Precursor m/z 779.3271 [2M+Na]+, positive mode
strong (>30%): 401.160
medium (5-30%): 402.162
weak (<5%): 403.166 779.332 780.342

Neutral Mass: 378.1692
Formula: C21H22N4O3
Precursor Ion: C42H44N8NaO6+
Instrument: Bruker timsTOF Pro 2
Collision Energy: 20 eV
Ccs: 282.5
